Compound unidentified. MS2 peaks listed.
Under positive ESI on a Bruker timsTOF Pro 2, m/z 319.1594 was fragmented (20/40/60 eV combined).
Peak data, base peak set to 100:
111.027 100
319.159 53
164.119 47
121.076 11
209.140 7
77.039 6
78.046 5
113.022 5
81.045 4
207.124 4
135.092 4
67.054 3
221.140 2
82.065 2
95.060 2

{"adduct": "[M+H]+", "formula": "C16H22N4OS", "groups": "amide, tertiary amine, piperidine, thiophene, pyrazole", "name": "N-[(5-methylthiophen-2-yl)methyl]-2-[3-(1H-pyrazol-5-yl)piperidin-1-yl]acetamide", "smiles": "Cc1ccc(CNC(=O)CN2CCCC(c3ccn[nH]3)C2)s1"}
